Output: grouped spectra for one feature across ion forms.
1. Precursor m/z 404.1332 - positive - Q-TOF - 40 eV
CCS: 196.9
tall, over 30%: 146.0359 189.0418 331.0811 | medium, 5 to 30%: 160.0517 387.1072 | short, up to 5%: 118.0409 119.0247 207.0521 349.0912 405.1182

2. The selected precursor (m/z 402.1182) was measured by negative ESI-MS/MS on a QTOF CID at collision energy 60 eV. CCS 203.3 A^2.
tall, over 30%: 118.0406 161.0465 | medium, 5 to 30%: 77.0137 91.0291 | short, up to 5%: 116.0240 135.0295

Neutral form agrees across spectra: 403.1259 from 404.1332 as [M+H]+, 403.1255 from 402.1182 as [M-H]-.
Suggest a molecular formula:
C19H16F3N5O2
Interpreted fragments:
from the [M+H]+ precursor, 387.1072 C19H14F3N4O2+, 331.0811 C16H10F3N4O+, 189.0418 C8H5N4O2+
Deduced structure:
NC(=O)c1cnn2c(C(=O)NC3(c4cccc(C(F)(F)F)c4)CCC3)ccnc12
State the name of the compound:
N7-{1-[3-(trifluoromethyl)phenyl]cyclobutyl}pyrazolo[1,5-a]pyrimidine-3,7-dicarboxamide
